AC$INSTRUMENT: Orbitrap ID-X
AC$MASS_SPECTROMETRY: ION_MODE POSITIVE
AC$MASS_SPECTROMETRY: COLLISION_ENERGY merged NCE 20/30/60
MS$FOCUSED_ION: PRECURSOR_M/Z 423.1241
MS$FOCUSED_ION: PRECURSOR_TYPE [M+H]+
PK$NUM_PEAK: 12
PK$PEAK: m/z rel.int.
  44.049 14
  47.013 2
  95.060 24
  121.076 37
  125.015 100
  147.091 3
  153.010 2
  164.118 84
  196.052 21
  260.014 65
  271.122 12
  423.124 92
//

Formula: C19H23ClN4O3S
Fragments: 260.014 C10H11ClNO3S+; 164.118 C9H14N3+; 125.015 C7H6Cl+
Smiles: c1(Cl)ccccc1CC(=O)NCCS(=O)(=O)N1CCN(c2ccccn2)CC1
